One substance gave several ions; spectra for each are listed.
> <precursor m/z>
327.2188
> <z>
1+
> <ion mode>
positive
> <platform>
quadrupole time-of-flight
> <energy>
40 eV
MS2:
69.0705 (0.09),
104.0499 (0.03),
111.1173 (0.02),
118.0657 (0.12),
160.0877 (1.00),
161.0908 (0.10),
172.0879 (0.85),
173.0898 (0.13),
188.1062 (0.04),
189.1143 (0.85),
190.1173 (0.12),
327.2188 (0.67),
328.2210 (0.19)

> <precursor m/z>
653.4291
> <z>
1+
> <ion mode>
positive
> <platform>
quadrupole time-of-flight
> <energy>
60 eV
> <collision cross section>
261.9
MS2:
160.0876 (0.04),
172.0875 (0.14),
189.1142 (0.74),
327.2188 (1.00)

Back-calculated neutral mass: 326.2115 from 327.2188 as [M+H]+, 326.2109 from 653.4291 as [2M+H]+.
formula: C19H26N4O
fragments: from the [M+H]+ precursor, 189.1143 C10H13N4+, 172.0879 C10H10N3+, 160.0877 C9H10N3+, 69.0705 C5H9+
smiles: C1CCCCCCC1C(=O)NCc1nnc(-c2ccccc2)n1C
